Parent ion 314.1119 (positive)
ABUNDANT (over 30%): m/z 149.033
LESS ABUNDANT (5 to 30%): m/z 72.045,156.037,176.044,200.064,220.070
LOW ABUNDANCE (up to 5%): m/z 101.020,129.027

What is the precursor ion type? [M+H]+. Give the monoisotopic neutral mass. 313.1038. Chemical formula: C14H14F3N3O2. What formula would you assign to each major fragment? 176.044 C6H5F3N3+; 156.037 C6H4F2N3+; 149.033 C5H4F3N2+. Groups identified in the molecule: amide; benzene ring; pyrazole; trifluoromethyl. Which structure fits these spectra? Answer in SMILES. O=C(Cn1ccc(C(F)(F)F)n1)NCCOc1ccccc1. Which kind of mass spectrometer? Bruker timsTOF Pro 2. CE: 40 eV. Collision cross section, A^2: 170.2.
